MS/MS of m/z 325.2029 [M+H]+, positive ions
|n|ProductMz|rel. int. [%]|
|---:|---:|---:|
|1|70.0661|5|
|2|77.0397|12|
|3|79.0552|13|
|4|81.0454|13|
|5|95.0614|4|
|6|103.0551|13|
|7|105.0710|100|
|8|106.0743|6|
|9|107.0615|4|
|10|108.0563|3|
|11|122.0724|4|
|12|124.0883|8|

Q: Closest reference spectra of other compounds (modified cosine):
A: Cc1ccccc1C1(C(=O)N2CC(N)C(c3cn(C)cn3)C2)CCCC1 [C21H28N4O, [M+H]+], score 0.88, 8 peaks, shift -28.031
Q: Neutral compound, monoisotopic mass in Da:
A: 324.1950
Q: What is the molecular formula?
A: C19H24N4O
Q: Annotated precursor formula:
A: C19H25N4O+
Q: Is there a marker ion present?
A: 77.0397 = phenyl, 70.0661 = pyrrolinium (proline/pyrrolidine immonium)
Q: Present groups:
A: amide, tertiary amine, benzene ring, pyrrolidine, pyrimidine
Q: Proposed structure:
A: Cc1ccc(CC(=O)N2CCC(N(C)Cc3ncccn3)C2)cc1
Q: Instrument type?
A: Bruker timsTOF Pro 2
Q: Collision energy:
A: 60 eV
Q: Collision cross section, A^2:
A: 173.2
